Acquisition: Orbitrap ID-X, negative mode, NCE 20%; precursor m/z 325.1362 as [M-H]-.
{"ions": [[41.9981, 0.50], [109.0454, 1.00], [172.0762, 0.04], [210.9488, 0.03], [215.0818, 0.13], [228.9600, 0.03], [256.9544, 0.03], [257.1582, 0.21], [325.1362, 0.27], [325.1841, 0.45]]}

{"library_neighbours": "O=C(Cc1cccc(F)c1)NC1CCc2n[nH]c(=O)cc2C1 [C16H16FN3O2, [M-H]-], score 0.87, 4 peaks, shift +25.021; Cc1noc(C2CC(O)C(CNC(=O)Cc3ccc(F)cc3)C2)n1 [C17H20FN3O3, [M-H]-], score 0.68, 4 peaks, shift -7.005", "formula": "C19H19FN2O2", "fragments": "215.0818 C12H11N2O2-, 109.0454 C7H6F-, 41.9981 CNO-", "smiles": "O=C(Cc1cccc(F)c1)NC1CCC(=O)NC1c1ccccc1"}
